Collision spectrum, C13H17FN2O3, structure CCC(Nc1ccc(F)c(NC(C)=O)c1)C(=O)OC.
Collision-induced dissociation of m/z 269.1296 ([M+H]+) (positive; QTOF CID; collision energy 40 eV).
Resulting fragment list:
[126.0574,16.1]
[133.0660,23.3]
[135.0495,18.5]
[147.0910,100.0]
[152.0741,13.5]
[167.0985,48.1]
[209.1098,39.6]
Collision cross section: 160.8
